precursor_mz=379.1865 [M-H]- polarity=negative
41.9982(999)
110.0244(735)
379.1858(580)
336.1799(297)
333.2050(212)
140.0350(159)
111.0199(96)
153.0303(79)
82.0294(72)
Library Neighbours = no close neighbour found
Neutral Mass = 380.1947
Formula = C19H28N2O6
Smiles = CC(C)=CCCC(C)=CCOCC1OC(n2ccc(=O)[nH]c2=O)C(O)C1O
Name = Simamycin
Instrument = Orbitrap ID-X
Collision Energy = NCE 20
